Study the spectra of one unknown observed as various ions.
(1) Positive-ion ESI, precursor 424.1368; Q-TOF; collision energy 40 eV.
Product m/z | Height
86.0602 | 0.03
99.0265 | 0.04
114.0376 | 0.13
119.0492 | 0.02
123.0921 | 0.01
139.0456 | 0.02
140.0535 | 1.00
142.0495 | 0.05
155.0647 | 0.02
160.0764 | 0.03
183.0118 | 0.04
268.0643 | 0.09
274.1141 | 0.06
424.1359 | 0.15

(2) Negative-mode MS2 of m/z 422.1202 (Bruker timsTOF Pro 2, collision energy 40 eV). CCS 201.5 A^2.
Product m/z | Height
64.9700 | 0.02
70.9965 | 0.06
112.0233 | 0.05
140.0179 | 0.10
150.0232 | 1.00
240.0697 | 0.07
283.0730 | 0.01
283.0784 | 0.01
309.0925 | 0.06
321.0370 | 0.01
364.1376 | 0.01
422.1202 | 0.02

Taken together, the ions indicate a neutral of 423.1295 from 424.1368 as [M+H]+, 423.1275 from 422.1202 as [M-H]-.
Question: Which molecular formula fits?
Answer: C19H25N3O4S2
Question: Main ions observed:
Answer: from the [M+H]+ precursor, 268.0643 C12H14NO4S+; 183.0118 C8H7O3S+; 140.0535 C7H10NS+; 114.0376 C5H8NS+; 86.0602 C4H8NO+
Question: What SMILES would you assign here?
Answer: Cc1nc(C)c(C(C)NC(=O)c2cc(S(=O)(=O)N3CCOCC3)ccc2C)s1
